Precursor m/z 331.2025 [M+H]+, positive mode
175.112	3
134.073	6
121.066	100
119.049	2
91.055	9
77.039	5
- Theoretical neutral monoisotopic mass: 330.1943
- Possible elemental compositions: C19H26N2O3 (+2.7 ppm), C17H23FN6 (-4.8 ppm), C14H26F4N2O2 (+6.6 ppm), C24H26O (-9.5 ppm); 25 CHNOPSFCl formulas within 10 ppm
- Empirical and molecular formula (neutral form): C19H26N2O3
- Fragmentation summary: 134.073 C9H10O+, 121.066 C8H9O+, 91.055 C7H7+, 77.039 C6H5+
- Structure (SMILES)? COc1ccc(C2(C(=O)N3CCN(C(C)=O)CC3)CCCC2)cc1
- MS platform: Bruker timsTOF Pro 2
- Energy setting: 60 eV
- Collision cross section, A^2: 180.1
